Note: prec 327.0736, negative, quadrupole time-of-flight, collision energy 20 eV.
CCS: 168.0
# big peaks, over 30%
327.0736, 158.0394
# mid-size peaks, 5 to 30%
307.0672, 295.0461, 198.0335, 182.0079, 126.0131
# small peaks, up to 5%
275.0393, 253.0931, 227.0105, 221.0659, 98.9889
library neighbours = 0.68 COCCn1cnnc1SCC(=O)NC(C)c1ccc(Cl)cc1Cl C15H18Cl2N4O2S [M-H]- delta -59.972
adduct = [M-H]-
candidate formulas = C13H14F2N4O2S (+1.0 ppm), C13H17FN4OS2 (-5.8 ppm), C12H19Cl2F5 (+7.6 ppm); 83 CHNOPSFCl formulas within 10 ppm
formula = C13H14F2N4O2S
groups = amide; methoxy; thioether; benzene ring; aryl fluoride
smiles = COCCn1cnnc1SCC(=O)Nc1cc(F)ccc1F
